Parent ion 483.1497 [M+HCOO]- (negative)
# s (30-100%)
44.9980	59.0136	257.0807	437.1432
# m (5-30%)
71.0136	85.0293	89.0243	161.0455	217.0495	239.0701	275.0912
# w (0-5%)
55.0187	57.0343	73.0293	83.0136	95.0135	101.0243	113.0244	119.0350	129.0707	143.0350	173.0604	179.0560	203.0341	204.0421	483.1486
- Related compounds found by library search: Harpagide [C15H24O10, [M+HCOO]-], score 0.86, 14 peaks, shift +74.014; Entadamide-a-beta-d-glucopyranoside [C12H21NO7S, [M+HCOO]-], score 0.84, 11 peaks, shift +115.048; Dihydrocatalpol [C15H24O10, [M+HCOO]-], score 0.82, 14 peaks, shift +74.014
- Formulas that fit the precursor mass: C15H24F6N4O2S (-2.1 ppm), C21H26O10 (-2.5 ppm), C15H30ClF2N2O6P (+3.9 ppm); 125 CHNOPSFCl formulas within 5 ppm
- Neutral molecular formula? C21H26O10
- What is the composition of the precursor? C22H27O12-
- Formula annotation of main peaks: 437.1432 C21H25O10-; 257.0807 C15H13O4-; 59.0136 C2H3O2-
- Substructure-indicative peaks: 59.0136 = acetate or sugar cross-ring ion
- Based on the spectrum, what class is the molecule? Benzopyrans / 1-benzopyrans
- Biosynthetic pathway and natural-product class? Polyketides > Chromanes > Chromones
- Compound: Monnieriside g
- Which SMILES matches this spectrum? Cc1cc(=O)c2c(O)c3c(cc2o1)OC(C(C)(C)OC1OC(CO)C(O)C(O)C1O)C3
- Which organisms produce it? Cnidium monnieri
- Instrument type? Orbitrap ID-X
- Collision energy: merged NCE 15/20/60
